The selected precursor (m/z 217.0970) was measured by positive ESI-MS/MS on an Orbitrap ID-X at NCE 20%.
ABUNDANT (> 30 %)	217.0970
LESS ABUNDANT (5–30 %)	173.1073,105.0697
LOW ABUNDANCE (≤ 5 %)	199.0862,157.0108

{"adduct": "[M+H]+", "neutral_losses": "CO2 (carbon dioxide) to 173.1073", "formula": "C12H12N2O2", "rdbe": "8", "groups": "carboxylic acid; benzene ring; pyrazole", "name": "3,5-Dimethyl-1-phenyl-1H-pyrazole-4-carboxylic acid", "smiles": "c1ccc(-n2nc(C)c(C(=O)O)c2C)cc1"}
